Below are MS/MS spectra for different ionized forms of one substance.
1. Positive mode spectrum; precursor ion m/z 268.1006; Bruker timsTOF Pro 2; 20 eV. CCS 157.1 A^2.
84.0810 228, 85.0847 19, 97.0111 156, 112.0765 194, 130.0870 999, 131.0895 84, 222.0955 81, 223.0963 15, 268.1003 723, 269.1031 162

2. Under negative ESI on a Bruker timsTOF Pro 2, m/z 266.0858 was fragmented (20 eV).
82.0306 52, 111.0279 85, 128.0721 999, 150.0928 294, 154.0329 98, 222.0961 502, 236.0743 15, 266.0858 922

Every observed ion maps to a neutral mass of 267.0933 from 268.1006 as [M+H]+, 267.0931 from 266.0858 as [M-H]-.
{"formula": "C13H17NO3S", "fragments": "from the [M-H]- precursor, 222.0961 C12H16NOS-, 154.0329 C7H8NOS-, 150.0928 C9H12NO-, 128.0721 C6H10NO2-, 111.0279 C6H7S-", "name": "3-methyl-1-[3-(thiophen-2-yl)propanoyl]pyrrolidine-3-carboxylic acid", "smiles": "CC1(C(=O)O)CCN(C(=O)CCc2cccs2)C1"}
